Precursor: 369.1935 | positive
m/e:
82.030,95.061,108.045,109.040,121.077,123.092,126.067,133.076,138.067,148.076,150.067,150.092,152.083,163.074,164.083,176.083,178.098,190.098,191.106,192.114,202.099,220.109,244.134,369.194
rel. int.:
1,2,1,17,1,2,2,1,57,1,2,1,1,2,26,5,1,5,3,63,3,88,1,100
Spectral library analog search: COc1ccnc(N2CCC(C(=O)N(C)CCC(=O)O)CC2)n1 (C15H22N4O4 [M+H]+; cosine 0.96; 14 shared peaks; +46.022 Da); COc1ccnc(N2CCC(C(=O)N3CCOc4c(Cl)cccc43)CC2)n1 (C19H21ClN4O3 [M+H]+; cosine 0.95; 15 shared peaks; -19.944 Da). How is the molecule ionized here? [M+H]+. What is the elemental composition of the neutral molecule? C20H24N4O3. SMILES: COc1ccnc(N2CCC(C(=O)N3CCOc4cc(C)ccc43)CC2)n1. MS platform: Bruker timsTOF Pro 2. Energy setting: stepped 20/40/60 eV. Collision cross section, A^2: 190.2.
